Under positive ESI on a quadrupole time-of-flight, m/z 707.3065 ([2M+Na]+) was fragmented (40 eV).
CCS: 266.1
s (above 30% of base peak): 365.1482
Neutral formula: C19H22N2O4
Identify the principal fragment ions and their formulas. 365.1482 C19H22N2NaO4+
What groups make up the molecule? ester; amide; methoxy; benzene ring; pyridine
Best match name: methyl 3-[(2-ethoxypyridin-3-yl)formamido]-3-(4-methylphenyl)propanoate
Structure, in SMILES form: n1cccc(C(=O)NC(CC(=O)OC)c2ccc(C)cc2)c1OCC
